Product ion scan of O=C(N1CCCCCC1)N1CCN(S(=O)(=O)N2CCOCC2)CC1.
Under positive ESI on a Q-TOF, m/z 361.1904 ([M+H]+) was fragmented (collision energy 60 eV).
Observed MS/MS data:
70.029:65 70.066:140 79.055:75 81.070:237 83.049:67 83.086:640 84.081:86 98.097:999 100.112:65 126.091:612 143.119:183
CCS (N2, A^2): 180.4
